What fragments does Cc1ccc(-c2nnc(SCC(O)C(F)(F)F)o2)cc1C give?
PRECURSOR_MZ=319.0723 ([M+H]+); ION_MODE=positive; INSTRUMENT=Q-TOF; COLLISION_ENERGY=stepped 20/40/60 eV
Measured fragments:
77.039[12]  79.055[13]  103.055[10]  105.070[44]  116.050[12]
130.066[6]  131.073[17]  132.081[67]  133.065[20]  148.022[6]
148.076[8]  163.046[12]  164.053[32]  173.072[29]  276.067[20]
319.073[100]
CCS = 169.7
